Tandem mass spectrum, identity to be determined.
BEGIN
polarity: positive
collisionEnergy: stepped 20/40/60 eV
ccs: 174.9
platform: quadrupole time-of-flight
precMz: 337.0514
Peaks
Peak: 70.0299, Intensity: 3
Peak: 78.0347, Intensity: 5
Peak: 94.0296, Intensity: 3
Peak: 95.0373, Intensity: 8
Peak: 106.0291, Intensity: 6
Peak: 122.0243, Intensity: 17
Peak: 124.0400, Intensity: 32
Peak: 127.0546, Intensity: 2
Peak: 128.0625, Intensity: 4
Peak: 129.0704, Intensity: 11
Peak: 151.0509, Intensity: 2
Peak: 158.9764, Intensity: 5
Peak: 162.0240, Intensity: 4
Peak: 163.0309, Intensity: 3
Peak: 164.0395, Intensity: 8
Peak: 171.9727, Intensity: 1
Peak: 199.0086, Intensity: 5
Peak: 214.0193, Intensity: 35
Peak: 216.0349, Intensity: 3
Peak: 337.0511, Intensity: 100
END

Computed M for [M+H]+: 337.0514 - 1.0073 = 336.0441
Considering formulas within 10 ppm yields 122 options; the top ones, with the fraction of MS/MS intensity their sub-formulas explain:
C12H15ClFN2O4P -0.2 ppm, 98%
C11H11ClF2N4O4 +1.3 ppm, 98%
C10H11F2N4O5P +1.8 ppm, 98%
C16H14Cl2N2O2 +2.6 ppm, 98%
C15H14ClN2O3P +3.2 ppm, 98%
Tied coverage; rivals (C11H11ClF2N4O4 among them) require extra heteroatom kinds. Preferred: C16H14Cl2N2O2, +2.6 ppm, RDBE 10.
Taking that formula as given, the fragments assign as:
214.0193 C10H10Cl2N+, loss of C6H5NO2
199.0086 C10H9Cl2+, loss of C6H6N2O2
164.0395 C10H9Cl+, loss of C6H6ClN2O2
158.9764 C7H5Cl2+, loss of C9H10N2O2
129.0704 C10H9+, loss of C6H6Cl2N2O2
124.0400 C6H6NO2+, loss of C10H9Cl2N
122.0243 C6H4NO2+, loss of C10H11Cl2N
106.0291 C6H4NO+, loss of C10H11Cl2NO
78.0347 C5H4N+, loss of C11H11Cl2NO2
Assign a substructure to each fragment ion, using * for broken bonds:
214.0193 *N1CCCC1c1ccc(Cl)c(Cl)c1
199.0086 *CCCC(*)c1ccc(Cl)c(Cl)c1
158.9764 *C(*)c1ccc(Cl)c(Cl)c1
124.0400 *C(=O)c1ccc(O)nc1
Formula C16H14Cl2N2O2 - structure c1(C2CCCN2C(=O)c2ccc(O)nc2)ccc(Cl)c(Cl)c1.
